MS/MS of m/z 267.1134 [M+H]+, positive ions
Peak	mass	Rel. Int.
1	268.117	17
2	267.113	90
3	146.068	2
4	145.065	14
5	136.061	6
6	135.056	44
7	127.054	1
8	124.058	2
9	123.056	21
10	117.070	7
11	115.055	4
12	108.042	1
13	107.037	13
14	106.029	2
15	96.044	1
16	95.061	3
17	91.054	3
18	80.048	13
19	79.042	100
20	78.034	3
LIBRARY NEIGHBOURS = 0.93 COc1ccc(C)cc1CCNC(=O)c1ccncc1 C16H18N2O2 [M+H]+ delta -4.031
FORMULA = C16H14N2O2
SMILES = O=C(NCCc1cc2ccccc2o1)c1ccncc1
INSTRUMENT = Bruker timsTOF Pro 2
COLLISION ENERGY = stepped 20/40/60 eV
CCS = 163.9
